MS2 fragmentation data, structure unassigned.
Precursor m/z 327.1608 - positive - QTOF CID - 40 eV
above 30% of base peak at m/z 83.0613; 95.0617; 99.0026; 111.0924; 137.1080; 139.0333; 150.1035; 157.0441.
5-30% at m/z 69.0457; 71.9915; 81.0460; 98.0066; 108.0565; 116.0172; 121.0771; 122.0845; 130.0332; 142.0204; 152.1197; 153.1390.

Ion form [M+H]+; neutral M computed as 327.1608 - 1.0073 = 326.1535.
formula_candidates=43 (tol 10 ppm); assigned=C13H22N6O2S; error=+3.2 ppm; rdbe=6
My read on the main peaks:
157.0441 C6H9N2OS+, loss of C7H14N4O
153.1390 C9H17N2+, loss of C4H6N4O2S
139.0333 C6H7N2S+, loss of C7H16N4O2
137.1080 C8H13N2+, loss of C5H10N4O2S
111.0924 C6H11N2+, loss of C7H12N4O2S
Fragment-to-structure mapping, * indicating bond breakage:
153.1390 *c1ncc(C(C)C)n1C(C)C
Answer: 5-(1-{[1,5-bis(propan-2-yl)-1H-imidazol-2-yl]sulfonyl}ethyl)-1-methyl-1H-1,2,3,4-tetrazole; C13H22N6O2S; CC(C)c1cnc(S(=O)(=O)C(C)c2nnnn2C)n1C(C)C
